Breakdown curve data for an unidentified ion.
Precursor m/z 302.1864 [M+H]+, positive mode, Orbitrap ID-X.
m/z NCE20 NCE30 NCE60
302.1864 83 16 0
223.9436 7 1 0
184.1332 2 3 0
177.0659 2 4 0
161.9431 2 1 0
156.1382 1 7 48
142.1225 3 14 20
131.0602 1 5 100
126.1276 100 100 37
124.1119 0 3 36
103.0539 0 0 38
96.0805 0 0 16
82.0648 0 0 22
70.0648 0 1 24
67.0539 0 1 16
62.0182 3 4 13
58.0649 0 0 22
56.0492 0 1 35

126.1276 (C8H16N+) is most intense at low collision energy but is overtaken by 131.0602 (C8H7N2+) at high collision energy.
Fragment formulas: 156.1382 C9H18NO+; 142.1225 C8H16NO+; 131.0602 C8H7N2+; 126.1276 C8H16N+; 124.1119 C8H14N+; 96.0805 C6H10N+; 82.0648 C5H8N+; 70.0648 C4H8N+. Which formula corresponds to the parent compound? C17H23N3O2. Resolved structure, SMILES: C1CN(C(=O)Cn2cc3ccccc3n2)CCC1(CC)CO.
